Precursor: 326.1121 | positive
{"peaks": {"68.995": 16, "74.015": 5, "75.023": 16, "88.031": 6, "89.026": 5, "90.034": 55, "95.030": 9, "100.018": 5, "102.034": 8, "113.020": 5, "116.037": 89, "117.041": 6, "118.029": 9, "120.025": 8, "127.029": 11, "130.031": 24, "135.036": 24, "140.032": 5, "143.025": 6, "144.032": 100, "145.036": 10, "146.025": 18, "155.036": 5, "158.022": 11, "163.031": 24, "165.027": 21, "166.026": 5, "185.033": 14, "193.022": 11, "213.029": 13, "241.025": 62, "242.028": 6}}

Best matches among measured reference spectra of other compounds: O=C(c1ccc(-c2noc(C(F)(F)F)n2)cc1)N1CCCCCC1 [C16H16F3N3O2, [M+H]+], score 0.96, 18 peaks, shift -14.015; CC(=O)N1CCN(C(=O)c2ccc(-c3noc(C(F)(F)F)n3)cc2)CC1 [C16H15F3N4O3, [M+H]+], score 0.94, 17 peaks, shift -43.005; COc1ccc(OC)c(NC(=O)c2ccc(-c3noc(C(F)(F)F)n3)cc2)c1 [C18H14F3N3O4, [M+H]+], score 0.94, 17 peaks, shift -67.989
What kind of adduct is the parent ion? [M+H]+
Possible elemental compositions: C16H18F2NO2P (+1.5 ppm), C15H14F3N3O2 (+3.1 ppm), C13H25ClNO2PS (+4.9 ppm), C12H18F3N3O2S (-7.3 ppm); 57 CHNOPSFCl formulas within 10 ppm
Give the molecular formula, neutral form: C15H14F3N3O2
Formula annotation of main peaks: 144.032 C8H4N2O+; 116.037 C7H4N2+; 90.034 C6H4N+; 75.023 C6H3+; 68.995 CF3+
Give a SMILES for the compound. O=C(c1ccc(-c2noc(C(F)(F)F)n2)cc1)N1CCCCC1
Library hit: 1-{4-[5-(trifluoromethyl)-1,2,4-oxadiazol-3-yl]benzoyl}piperidine
Instrument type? Bruker timsTOF Pro 2
Which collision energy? 60 eV
Collision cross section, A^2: 175.3
